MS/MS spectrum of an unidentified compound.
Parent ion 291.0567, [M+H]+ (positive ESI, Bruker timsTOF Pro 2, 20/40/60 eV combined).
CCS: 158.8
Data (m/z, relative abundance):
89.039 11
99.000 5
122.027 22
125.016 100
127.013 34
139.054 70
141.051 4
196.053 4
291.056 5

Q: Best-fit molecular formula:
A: C11H15ClN2O3S
Q: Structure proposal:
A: CS(=O)(=O)NCCNC(=O)Cc1ccccc1Cl
